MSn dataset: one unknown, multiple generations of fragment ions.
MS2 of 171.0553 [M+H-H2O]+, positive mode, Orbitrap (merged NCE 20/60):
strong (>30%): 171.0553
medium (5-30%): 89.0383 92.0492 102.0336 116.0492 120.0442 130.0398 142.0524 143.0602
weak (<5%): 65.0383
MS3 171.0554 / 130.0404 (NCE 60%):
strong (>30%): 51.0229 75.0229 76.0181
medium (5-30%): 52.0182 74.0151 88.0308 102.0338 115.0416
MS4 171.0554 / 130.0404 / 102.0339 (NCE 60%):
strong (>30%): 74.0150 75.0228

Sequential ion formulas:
C10H7N2O+, minus CHN2 gives C9H6O+
Anyone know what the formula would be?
C10H8N2O2
Annotated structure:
O=C(O)c1ccccc1-c1ncc[nH]1
Exam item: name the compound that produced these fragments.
2-(1H-imidazol-2-yl)benzoic acid
